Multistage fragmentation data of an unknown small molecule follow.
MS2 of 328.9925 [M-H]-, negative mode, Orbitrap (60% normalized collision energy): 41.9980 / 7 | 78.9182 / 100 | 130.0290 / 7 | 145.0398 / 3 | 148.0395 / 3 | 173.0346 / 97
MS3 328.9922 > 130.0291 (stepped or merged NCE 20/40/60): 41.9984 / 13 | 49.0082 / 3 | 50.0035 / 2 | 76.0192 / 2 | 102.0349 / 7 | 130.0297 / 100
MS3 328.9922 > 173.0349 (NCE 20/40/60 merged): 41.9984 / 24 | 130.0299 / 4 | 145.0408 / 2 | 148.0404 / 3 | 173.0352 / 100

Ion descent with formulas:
C15H10BrN2O2- -(C7H6BrNO)-> C8H4NO-
C15H10BrN2O2- -(C6H5Br)-> C9H5N2O2-
Formula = C15H11BrN2O2
Smiles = O=C1Cc2cc(NC(=O)c3ccc(Br)cc3)ccc2N1
